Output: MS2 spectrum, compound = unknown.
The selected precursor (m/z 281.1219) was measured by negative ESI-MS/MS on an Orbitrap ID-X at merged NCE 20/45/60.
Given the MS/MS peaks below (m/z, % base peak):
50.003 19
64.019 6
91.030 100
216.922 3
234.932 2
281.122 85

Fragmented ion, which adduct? [M-H]-. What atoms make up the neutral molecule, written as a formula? C13H16F2N4O. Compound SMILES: N#Cc1ccc(C(=O)NC2CCN(CC(F)F)CC2)[nH]1.
